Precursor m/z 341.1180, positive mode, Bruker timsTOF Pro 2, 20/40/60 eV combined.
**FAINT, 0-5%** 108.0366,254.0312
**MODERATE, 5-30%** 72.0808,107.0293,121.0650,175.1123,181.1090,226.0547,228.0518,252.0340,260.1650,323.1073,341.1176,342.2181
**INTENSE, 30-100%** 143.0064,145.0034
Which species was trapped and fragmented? [M+H]+. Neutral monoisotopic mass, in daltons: 340.1102. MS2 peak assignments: 252.0340 C11H8ClFN3O+; 226.0547 C10H10ClFN3+; 143.0064 C7H5ClF+; 107.0293 C7H4F+; 72.0808 C4H10N+. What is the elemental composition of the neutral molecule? C15H18ClFN4O2. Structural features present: alcohol; urea; benzene ring; pyrazole; aryl fluoride; aryl chloride. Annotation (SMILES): CC(C)(O)CNC(=O)Nc1ccnn1Cc1ccc(Cl)c(F)c1.
